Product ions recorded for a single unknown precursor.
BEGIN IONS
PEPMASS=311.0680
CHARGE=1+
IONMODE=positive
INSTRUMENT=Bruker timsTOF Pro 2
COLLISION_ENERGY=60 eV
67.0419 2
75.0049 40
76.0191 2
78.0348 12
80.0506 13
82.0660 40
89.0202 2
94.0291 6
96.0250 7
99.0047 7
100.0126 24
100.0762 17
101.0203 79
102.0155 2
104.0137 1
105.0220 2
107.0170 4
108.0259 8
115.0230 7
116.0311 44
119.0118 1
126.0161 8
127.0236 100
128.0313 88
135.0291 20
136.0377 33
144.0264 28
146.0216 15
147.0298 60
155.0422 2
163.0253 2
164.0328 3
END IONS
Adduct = [M+H]+
Formula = C11H13F3N2O3S
Smiles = O=S(=O)(c1ccc(C(F)(F)F)nc1)N1CCCC(O)C1
